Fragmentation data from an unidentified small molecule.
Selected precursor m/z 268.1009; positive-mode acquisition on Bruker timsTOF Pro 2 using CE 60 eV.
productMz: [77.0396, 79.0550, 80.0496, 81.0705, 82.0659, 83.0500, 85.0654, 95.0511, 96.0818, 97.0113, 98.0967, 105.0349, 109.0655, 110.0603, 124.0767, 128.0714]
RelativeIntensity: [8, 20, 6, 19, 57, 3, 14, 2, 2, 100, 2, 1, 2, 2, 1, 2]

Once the [M+H]+ adduct is accounted for, M = 268.1009 - 1.0073 = 267.0936 Da.
Accurate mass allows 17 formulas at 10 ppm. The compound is C13H17NO3S (+2.7 ppm, 6 rings plus double bonds).
Assign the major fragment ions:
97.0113 C5H5S+, loss of C8H13NO3
85.0654 C5H9O+, loss of C8H9NO2S
82.0659 C5H8N+, loss of C8H10O3S
81.0705 C6H9+, loss of C7H9NO3S
79.0550 C6H7+, loss of C7H11NO3S
The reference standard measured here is 2-{1-[2-(thiophen-3-yl)acetyl]piperidin-4-yl}acetic acid, C13H17NO3S, O=C(O)CC1CCN(C(=O)Cc2ccsc2)CC1.
